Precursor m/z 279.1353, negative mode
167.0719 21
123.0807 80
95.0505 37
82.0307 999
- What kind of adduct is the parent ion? [M-H]-
- Neutral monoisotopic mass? 280.1423
- Formula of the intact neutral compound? C14H20N2O4
- Molecular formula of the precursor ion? C14H19N2O4-
- MS2 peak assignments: 123.0807 C8H11O-, 95.0505 C6H7O-, 82.0307 C4H4NO-
- Connectivity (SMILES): Cc1conc1CNC(=O)CC1CCC(C(=O)O)CC1
- Exam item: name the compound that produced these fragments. 4-({[(4-methyl-1,2-oxazol-3-yl)methyl]carbamoyl}methyl)cyclohexane-1-carboxylic acid
- Instrument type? Bruker timsTOF Pro 2
- CE: 40 eV
- CCS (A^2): 165.8
